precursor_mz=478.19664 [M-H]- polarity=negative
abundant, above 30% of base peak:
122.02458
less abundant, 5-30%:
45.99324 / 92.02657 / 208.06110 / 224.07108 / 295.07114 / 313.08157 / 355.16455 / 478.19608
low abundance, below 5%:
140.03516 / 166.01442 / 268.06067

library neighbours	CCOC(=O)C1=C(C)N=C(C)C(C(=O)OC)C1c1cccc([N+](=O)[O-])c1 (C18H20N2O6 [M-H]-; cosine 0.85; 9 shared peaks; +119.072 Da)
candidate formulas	C29H31ClFNO2 (+2.5 ppm), C26H29N3O6 (-3.6 ppm), C18H31ClFN7O5 (-4.2 ppm), C26H35ClFNO2S (-4.6 ppm), C21H29N5O8 (+4.8 ppm); 112 CHNOPSFCl formulas within 5 ppm
formula	C26H29N3O6
class	Pyridines and derivatives / Hydropyridines
groups	ester, methoxy, tertiary amine, nitro, benzene ring
smiles	C(COC(=O)C1=C(C)NC(C)=C(C(=O)OC)C1c1cccc([N+](=O)[O-])c1)N(C)Cc1ccccc1
name	Nicardipine
instrument	Orbitrap ID-X
collision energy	NCE 30%
